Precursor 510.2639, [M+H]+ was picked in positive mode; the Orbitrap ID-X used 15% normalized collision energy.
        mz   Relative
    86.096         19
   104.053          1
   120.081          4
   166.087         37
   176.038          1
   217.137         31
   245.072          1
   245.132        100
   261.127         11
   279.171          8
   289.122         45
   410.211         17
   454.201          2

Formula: C25H39N3O6S
Diagnostic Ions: 120.081 = phenylalanine immonium, 86.096 = leucine/isoleucine immonium
Groups: carboxylic acid, amide, carbamate, thioether, benzene ring
Smiles: CSCCC(NC(=O)OC(C)(C)C)C(=O)NC(CC(C)C)C(=O)NC(Cc1ccccc1)C(=O)O
Name: Boc-Met-Leu-Phe-OH
